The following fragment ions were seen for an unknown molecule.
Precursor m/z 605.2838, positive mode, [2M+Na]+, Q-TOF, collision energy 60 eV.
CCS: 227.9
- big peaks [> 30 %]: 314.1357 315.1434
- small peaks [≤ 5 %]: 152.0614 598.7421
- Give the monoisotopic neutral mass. 291.1471
- What's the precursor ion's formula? C32H42N2NaO8+
- Main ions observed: 314.1357 C16H21NNaO4+
- Formula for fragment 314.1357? C16H21NNaO4+
- From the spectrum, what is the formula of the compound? C16H21NO4
- Degree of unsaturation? 7
- Groups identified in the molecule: carboxylic acid; amide; benzene ring; pyrrolidine
- Structural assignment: CC1(C(=O)O)CCN(C(=O)CCCOc2ccccc2)C1
